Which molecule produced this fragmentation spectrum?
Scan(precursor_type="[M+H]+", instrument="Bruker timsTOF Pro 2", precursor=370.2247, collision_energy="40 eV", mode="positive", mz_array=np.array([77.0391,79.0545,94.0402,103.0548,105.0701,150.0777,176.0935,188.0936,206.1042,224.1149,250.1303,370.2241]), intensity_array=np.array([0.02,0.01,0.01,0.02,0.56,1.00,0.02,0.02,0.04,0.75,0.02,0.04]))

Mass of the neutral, [M+H]+ basis: 370.2247 - 1.0073 = 369.2174 Da
Elemental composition C20H27N5O2 (+2.6 ppm, RDBE 10), picked from 34 formulas within 10 ppm.
Here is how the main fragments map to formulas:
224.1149 C9H14N5O2+, loss of C11H14
206.1042 C9H12N5O+, loss of C11H16O
150.0777 C6H8N5+, loss of C14H20O2
105.0701 C8H9+, loss of C12H19N5O2
Assigned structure CCC(Cc1ccc(C)cc1)N(C)c1ncnc2c1ncn2C(CO)CO; molecular formula C20H27N5O2.
